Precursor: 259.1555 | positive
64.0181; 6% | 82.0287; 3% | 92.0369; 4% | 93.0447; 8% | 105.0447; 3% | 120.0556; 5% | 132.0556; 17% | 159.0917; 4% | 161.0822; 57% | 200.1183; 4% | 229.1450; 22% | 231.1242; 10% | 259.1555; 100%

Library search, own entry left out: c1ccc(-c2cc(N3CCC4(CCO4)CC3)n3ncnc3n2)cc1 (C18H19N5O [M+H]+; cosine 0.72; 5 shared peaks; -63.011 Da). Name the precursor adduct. [M+H]+. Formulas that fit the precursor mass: C6H20ClFN8 (-0.5 ppm), C14H18N4O (+0.6 ppm), C11H19FN4O2 (-3.8 ppm); 4 CHNOPSFCl formulas within 5 ppm. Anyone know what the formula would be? C14H18N4O. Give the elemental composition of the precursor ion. C14H19N4O+. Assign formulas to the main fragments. 231.1242 C12H15N4O+; 229.1450 C13H17N4+; 200.1183 C12H14N3+; 161.0822 C8H9N4+; 132.0556 C7H6N3+; 120.0556 C6H6N3+. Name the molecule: 7-{2-methyl-7H-pyrrolo[2,3-d]pyrimidin-4-yl}-1-oxa-7-azaspiro[3.5]nonane. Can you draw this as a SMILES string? Cc1nc(N2CCC3(CCO3)CC2)c2cc[nH]c2n1. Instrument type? Orbitrap ID-X, MSn scans merged into one pseudo-MS2. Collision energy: stepped or merged NCE 20/40/45/60.
